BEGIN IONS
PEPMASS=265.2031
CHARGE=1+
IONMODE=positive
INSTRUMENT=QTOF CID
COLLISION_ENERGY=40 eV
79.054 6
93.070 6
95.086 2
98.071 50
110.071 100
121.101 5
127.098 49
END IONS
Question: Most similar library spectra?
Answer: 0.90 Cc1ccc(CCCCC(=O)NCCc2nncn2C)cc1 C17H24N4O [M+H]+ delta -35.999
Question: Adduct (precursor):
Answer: [M+H]+
Question: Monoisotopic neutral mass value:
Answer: 264.1950
Question: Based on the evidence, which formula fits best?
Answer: C14H24N4O
Question: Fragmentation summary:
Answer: 127.098 C5H11N4+, 121.101 C9H13+, 110.071 C5H8N3+, 98.071 C4H8N3+, 93.070 C7H9+, 79.054 C6H7+
Question: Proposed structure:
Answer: Cn1cnnc1CCNC(=O)CCC1CCCCC1
